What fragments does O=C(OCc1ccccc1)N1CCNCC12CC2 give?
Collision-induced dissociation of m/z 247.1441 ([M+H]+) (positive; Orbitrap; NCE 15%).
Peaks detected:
91.054 [100.0] C7H7+
203.154 [22.0] C13H19N2+
156.089 [14.8] C7H12N2O2+
247.144 [13.6] C14H19N2O2+
174.115 [10.4] C11H14N2+
155.081 [3.6] C7H11N2O2+
111.092 [3.3] C6H11N2+
